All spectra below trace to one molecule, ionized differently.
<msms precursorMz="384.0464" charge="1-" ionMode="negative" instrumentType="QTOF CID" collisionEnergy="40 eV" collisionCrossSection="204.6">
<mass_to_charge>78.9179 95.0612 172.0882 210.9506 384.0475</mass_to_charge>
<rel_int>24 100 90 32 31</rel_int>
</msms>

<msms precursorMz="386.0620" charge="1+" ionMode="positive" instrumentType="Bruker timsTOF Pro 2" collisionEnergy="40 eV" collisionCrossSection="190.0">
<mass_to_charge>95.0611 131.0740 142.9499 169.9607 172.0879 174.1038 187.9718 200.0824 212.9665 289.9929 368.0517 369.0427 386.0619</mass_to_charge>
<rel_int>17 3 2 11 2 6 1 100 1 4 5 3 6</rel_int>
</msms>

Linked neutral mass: 385.0537 from 384.0464 as [M-H]-, 385.0547 from 386.0620 as [M+H]+
FORMULA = C17H16BrN5O
FRAGMENTS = from the [M-H]- precursor, 210.9506 C7H4BrN2O-, 172.0882 C10H10N3-, 95.0612 C5H7N2-, 78.9179 Br-
SMILES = Cc1cc(C)n(-c2ccc(C(=O)Nc3ccc(Br)c(C)n3)cn2)n1
NAME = N-(5-bromo-6-methylpyridin-2-yl)-6-(3,5-dimethyl-1H-pyrazol-1-yl)pyridine-3-carboxamide
